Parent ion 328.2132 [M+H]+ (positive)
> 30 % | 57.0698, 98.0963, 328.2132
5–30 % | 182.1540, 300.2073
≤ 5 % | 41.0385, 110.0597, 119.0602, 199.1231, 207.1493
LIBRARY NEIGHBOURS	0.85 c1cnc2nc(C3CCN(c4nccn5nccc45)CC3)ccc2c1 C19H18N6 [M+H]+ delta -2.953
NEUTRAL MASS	327.2059
CANDIDATE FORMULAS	C18H25N5O (0.0 ppm), C18H33NS2 (+1.5 ppm), C10H29N7O3S (+2.0 ppm), C17H29NO5 (+4.1 ppm), C15H31F2NO2S (+4.8 ppm); 9 CHNOPSFCl formulas within 5 ppm
FORMULA	C18H25N5O
FRAGMENTS	182.1540 C11H20NO+, 98.0963 C6H12N+, 57.0698 C4H9+
SMILES	CC(C)(C)C(=O)N1CCC(Cn2cc(-c3ccccn3)nn2)CC1
INSTRUMENT	Orbitrap ID-X
COLLISION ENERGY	merged NCE 20/30/60
